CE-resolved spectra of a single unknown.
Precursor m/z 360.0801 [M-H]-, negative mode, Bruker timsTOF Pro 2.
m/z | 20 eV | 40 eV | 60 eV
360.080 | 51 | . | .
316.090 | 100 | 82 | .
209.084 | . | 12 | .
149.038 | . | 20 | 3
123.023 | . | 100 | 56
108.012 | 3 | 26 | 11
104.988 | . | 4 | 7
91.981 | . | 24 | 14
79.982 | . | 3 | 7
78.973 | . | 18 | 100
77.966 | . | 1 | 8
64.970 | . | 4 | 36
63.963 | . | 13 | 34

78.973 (HNO2S-) becomes the base peak at high energy, while 316.090 (C13H19ClN3O2S-) holds that role at low energy.
Question: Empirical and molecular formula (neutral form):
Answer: C14H20ClN3O4S
Question: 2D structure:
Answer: CN(C)S(=O)(=O)N1CCN(Cc2c(Cl)cccc2C(=O)O)CC1
